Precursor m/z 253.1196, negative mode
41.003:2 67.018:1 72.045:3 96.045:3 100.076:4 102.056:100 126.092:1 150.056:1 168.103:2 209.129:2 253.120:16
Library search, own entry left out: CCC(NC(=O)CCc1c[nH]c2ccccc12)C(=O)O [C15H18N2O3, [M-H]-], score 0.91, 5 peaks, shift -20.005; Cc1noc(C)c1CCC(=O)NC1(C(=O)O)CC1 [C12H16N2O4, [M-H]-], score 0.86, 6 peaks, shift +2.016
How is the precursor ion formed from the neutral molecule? [M-H]-
Best-fit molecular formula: C12H18N2O4
Compound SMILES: Cc1noc(C)c1CCC(=O)N(C)C(C)C(=O)O
Which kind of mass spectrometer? Orbitrap ID-X
Energy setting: stepped or merged NCE 20/30/60
